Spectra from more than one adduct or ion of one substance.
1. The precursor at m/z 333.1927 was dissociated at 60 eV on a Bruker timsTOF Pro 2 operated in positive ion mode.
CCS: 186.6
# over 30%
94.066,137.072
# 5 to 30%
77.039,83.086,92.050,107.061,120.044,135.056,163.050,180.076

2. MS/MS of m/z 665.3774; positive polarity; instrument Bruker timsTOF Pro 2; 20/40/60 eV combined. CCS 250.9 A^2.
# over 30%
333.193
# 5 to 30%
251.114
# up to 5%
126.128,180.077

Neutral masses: 332.1854 from 333.1927 as [M+H]+, 332.1851 from 665.3774 as [2M+H]+.
formula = C17H24N4O3
fragments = from the [M+H]+ precursor, 163.050 C8H7N2O2+; 137.072 C7H9N2O+; 135.056 C7H7N2O+; 94.066 C6H8N+; 83.086 C6H11+
smiles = C1CCCCC1N(C)CC(=O)Nc1cc(C(N)=O)cc(C(N)=O)c1
